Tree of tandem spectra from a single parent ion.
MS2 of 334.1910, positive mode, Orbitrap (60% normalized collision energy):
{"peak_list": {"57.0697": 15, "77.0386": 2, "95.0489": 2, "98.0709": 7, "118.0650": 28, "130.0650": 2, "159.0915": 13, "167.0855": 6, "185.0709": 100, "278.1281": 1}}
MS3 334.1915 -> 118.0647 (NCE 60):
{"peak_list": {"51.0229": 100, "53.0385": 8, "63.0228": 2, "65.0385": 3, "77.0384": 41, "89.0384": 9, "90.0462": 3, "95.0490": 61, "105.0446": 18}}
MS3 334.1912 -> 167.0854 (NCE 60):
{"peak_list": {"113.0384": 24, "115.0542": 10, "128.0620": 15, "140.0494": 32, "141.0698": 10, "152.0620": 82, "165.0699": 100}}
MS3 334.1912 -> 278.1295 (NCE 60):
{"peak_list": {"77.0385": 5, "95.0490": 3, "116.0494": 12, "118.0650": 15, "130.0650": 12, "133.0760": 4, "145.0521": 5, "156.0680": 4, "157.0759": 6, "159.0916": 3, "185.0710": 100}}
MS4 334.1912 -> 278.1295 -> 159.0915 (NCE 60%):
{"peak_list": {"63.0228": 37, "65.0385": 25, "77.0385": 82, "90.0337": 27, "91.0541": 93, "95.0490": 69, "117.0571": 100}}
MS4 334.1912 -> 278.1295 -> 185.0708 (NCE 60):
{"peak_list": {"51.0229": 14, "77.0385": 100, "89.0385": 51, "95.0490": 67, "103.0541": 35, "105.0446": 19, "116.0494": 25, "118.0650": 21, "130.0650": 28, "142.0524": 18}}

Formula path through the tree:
C21H24N3O+ -(C4H8)-> C17H16N3O+ -(C7H5NO)-> C10H11N2+
C21H24N3O+ -(C4H8)-> C17H16N3O+ -(C6H7N)-> C11H9N2O+
{"adduct": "[M+H]+", "formula": "C21H23N3O", "smiles": "Cc1c(C(=O)Nc2ccc(C(C)(C)C)cc2)cnn1-c1ccccc1"}
